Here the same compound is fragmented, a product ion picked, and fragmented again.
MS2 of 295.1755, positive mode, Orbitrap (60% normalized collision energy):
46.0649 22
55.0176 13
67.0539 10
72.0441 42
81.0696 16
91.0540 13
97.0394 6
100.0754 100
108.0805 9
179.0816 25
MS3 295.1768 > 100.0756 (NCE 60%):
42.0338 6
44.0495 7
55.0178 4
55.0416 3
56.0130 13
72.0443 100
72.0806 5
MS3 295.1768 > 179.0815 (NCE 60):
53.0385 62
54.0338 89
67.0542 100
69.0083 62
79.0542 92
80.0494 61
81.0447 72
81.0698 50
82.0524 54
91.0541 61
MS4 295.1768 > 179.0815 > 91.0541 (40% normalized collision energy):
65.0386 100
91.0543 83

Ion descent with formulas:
C14H23N4O3+ -(C9H13N3O2)-> C5H10NO+
C14H23N4O3+ -(C5H12N2O)-> C9H11N2O2+
Which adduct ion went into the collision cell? [M+H]+. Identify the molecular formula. C14H22N4O3. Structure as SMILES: CN(C)C(=O)CCNC(=O)Nc1noc2c1CCCCC2.
